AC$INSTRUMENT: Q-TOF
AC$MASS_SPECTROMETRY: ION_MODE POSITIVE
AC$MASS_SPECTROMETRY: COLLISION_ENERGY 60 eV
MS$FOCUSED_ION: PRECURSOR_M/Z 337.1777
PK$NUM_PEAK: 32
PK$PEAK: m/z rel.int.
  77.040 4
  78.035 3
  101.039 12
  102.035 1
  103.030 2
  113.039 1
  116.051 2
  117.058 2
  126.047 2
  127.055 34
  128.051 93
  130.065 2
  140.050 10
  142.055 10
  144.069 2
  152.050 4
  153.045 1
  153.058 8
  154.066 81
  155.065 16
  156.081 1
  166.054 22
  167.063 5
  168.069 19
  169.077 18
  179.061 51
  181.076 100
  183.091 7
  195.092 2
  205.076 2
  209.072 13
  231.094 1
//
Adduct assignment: [M+H]+
MONOISOTOPIC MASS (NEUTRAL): 336.1699
Major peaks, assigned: 128.051 C9H6N+; 77.040 C6H5+
m/z 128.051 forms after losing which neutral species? C9H15N5O
Which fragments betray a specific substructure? 77.040 = phenyl
Deduce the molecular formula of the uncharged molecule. C18H20N6O
What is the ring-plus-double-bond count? 12
What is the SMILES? Cc1c(C(=O)NCC(N)C2CC2)nnn1-c1cccc2ncccc12
